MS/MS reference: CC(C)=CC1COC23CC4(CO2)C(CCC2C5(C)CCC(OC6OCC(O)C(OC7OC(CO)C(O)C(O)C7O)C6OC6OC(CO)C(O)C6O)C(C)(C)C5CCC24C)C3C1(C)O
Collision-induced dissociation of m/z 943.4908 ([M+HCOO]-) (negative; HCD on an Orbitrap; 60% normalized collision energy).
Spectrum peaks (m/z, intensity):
55.0187; 6 C3H3O- | 57.0343; 4 C3H5O- | 59.0136; 97 C2H3O2- | 71.0136; 89 C3H3O2- | 73.0293; 24 C3H5O2- | 83.0136; 25 C4H3O2- | 85.0293; 64 C4H5O2- | 86.0009; 5 | 87.0085; 3 C3H3O3- | 89.0243; 20 C3H5O3- | 95.0138; 9 C5H3O2- | 99.0088; 8 C4H3O3- | 101.0243; 100 C4H5O3- | 113.0243; 34 C5H5O3- | 131.0349; 42 C5H7O4- | 389.2717; 4
